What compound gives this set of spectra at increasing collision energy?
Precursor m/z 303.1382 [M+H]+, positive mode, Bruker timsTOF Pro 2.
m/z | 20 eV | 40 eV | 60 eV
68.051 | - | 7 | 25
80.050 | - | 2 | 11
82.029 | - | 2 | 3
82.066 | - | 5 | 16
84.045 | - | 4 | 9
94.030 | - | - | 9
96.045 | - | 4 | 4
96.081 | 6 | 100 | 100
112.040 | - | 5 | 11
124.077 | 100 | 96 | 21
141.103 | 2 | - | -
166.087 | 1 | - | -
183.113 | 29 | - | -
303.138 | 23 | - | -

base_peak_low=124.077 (C7H10NO+); base_peak_high=96.081 (C6H10N+)
- Top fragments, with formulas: 183.113 C9H15N2O2+, 124.077 C7H10NO+, 112.040 C5H6NO2+, 96.081 C6H10N+, 82.066 C5H8N+, 80.050 C5H6N+, 68.051 C4H6N+
- So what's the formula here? C13H22N2O4S
- Proposed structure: CC(C)(C)S(=O)(=O)CC(=O)NC1CC(=O)N(C2CC2)C1
